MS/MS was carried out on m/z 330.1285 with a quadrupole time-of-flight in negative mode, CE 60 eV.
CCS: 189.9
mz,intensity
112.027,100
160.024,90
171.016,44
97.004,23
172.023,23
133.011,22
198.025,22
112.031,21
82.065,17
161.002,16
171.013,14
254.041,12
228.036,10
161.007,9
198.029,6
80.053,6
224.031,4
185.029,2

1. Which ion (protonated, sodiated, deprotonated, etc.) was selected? [M-H]-
2. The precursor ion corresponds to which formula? C17H20N3O2S-
3. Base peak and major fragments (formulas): 254.041 C13H8N3OS-, 228.036 C12H8N2OS-, 198.025 C11H6N2S-, 172.023 C10H6NS-, 171.016 C10H5NS-, 160.024 C9H6NS-, 112.027 C4H4N2O2-, 82.065 C5H8N-
4. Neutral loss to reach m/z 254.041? C4H12O
5. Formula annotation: C17H21N3O2S
6. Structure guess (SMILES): CNC(=O)C(CC(C)C)NC(=O)c1ccc(-c2cscn2)cc1
